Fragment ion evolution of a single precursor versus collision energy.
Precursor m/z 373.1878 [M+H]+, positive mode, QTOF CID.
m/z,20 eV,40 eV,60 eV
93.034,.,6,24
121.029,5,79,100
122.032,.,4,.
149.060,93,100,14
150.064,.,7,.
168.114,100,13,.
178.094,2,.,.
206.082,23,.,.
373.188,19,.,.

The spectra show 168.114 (C8H14N3O+) as the strongest signal at low energy, with 121.029 (C7H5O2+) taking its place at high energy.
Fragments: 206.082 C11H12NO3+, 168.114 C8H14N3O+, 149.060 C9H9O2+, 121.029 C7H5O2+, 93.034 C6H5O+
Formula: C19H24N4O4
Smiles: CCOc1ccc(C(=O)NCC(=O)Nc2cnn(CC3CCCO3)c2)cc1
